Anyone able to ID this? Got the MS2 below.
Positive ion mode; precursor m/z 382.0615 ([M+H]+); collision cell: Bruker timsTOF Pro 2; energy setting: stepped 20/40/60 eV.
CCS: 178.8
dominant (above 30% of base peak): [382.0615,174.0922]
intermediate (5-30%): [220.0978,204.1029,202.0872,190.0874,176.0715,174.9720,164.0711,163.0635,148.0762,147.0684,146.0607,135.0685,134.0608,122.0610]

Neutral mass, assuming [M+H]+: 382.0615 - 1.0073 = 381.0542 Da.
How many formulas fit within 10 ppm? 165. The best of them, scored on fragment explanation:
C14H18ClFNO6P -0.5 ppm, 100%
C10H17ClN7O3PS +0.7 ppm, 100%
C12H14F2N3O7P +1.3 ppm, 100%
C18H17Cl2NO4 +2.0 ppm, 100%
C17H17ClNO5P +2.5 ppm, 100%
Fragment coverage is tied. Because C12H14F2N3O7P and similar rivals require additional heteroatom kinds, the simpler C18H17Cl2NO4 is chosen (+2.0 ppm; RDBE 10).
Main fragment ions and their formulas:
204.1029 C12H14NO2+, loss of C6H4Cl2O2
190.0874 C11H12NO2+, loss of C7H6Cl2O2
176.0715 C10H10NO2+, loss of C8H8Cl2O2
174.0922 C11H12NO+, loss of C7H6Cl2O3
163.0635 C9H9NO2+, loss of C9H9Cl2O2
Matched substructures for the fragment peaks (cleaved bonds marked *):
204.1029 *CC(*)COc1ccc2c(c1)NC(=O)CC2
190.0874 *C(*)COc1ccc2c(c1)NC(=O)CC2
176.0715 *COc1ccc2c(c1)NC(=O)CC2
163.0635 *Oc1ccc2c(c1)NC(=O)CC2
The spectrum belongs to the C18H17Cl2NO4 compound O=C1CCc2ccc(OCC(O)COc3ccc(Cl)cc3Cl)cc2N1.
